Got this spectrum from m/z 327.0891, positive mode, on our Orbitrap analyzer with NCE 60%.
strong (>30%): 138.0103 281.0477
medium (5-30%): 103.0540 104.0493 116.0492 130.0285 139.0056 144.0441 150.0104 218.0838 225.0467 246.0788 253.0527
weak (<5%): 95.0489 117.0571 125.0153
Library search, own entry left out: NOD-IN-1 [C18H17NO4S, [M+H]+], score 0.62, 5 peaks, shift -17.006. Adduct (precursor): [M+H]+. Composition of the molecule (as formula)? C18H15ClN2O2. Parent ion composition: C18H16ClN2O2+. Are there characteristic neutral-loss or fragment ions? 125.0153 = chlorobenzyl. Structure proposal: CCOC(=O)c1cn(-c2ccc(Cl)cc2)nc1-c1ccccc1.
